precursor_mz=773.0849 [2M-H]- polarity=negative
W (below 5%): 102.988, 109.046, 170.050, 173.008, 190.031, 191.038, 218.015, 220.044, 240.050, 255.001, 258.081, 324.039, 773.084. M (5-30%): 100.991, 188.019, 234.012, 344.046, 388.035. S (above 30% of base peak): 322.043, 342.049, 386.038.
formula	C15H15ClFN3O4S
smiles	Cc1cc(C(=O)O)c(F)c(S(=O)(=O)N2CCC(n3cc(Cl)cn3)C2)c1
instrument	Bruker timsTOF Pro 2
collision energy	stepped 20/40/60 eV
ccs	261.5
